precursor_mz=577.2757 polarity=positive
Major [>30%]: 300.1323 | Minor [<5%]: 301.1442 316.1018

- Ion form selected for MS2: [2M+Na]+
- Give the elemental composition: C14H19N3O3
- Formula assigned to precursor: C28H38N6NaO6+
- Give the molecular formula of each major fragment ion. 300.1323 C14H19N3NaO3+
- Which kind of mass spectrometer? Bruker timsTOF Pro 2
- Collision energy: 40 eV
- Collision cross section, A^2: 247.1
